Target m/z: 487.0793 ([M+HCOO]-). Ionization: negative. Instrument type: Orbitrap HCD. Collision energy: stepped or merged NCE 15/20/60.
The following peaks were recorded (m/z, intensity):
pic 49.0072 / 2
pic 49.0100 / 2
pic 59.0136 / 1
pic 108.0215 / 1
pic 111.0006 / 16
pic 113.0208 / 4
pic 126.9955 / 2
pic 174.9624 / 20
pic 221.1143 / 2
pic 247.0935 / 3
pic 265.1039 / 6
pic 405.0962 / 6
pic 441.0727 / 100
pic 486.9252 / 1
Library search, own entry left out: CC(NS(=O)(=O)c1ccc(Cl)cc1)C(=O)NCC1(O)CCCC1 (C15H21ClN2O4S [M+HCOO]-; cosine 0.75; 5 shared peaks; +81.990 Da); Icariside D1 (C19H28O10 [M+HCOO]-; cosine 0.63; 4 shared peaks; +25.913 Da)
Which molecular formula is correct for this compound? C21H21ClF2O4S
Ion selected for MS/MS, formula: C22H22ClF2O6S-
Main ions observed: 441.0727 C21H20ClF2O4S-; 174.9624 C6H4ClO2S-; 111.0006 C6H4Cl-
Can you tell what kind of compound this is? Fatty Acyls / Fatty acids and conjugates
Give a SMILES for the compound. O=C(O)CCC1CCC(c2cc(F)ccc2F)(S(=O)(=O)c2ccc(Cl)cc2)CC1
